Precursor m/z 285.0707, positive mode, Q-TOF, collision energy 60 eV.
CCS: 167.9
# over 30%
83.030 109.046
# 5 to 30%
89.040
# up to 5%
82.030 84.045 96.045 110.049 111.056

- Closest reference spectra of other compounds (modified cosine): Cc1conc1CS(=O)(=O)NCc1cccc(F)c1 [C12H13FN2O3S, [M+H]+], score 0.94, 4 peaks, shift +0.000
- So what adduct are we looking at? [M+H]+
- State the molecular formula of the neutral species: C12H13FN2O3S
- Assign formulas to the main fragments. 111.056 C5H7N2O+; 109.046 C7H6F+; 84.045 C4H6NO+
- How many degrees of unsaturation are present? 7
- Can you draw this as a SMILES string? Cc1cc(F)cc(S(=O)(=O)NCc2cc(C)no2)c1
- Name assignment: 3-fluoro-5-methyl-N-[(3-methyl-1,2-oxazol-5-yl)methyl]benzene-1-sulfonamide
